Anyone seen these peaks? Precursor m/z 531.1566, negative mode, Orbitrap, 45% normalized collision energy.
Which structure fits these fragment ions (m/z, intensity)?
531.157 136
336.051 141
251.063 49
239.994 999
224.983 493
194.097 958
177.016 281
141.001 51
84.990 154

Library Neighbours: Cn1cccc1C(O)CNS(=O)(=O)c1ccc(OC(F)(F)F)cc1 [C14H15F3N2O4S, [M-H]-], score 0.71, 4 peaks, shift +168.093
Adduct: [M-H]-
Formula: C27H27F3N2O4S
Rdbe: 14
Smiles: O=S(=O)(NC1CCCC(N2c3ccccc3CCc3ccccc32)C1O)c1ccc(OC(F)(F)F)cc1
Name: SMAP-2
